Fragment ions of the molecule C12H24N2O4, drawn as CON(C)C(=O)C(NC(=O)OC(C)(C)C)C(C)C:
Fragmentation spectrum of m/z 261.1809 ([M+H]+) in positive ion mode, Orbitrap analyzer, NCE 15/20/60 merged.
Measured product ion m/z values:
(55.0540; 22)
(62.0598; 30)
(72.0805; 79)
(98.0597; 8)
(116.0703; 4)
(161.1282; 100)
(205.1182; 11)
